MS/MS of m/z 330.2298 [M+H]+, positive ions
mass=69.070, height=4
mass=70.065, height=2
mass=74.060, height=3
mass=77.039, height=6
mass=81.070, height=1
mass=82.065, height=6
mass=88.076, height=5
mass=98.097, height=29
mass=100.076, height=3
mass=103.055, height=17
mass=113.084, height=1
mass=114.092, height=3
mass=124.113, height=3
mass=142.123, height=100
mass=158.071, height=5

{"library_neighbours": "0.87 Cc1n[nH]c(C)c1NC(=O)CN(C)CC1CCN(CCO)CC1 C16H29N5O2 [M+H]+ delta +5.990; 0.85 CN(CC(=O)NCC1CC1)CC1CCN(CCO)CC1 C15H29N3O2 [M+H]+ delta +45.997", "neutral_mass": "329.2216", "formula": "C18H27N5O", "diagnostic_ions": "77.039 = phenyl", "smiles": "CN(Cc1cnn(-c2ccccc2)n1)CC1CCN(CCO)CC1", "instrument": "Bruker timsTOF Pro 2", "collision_energy": "60 eV", "ccs": "175.0"}
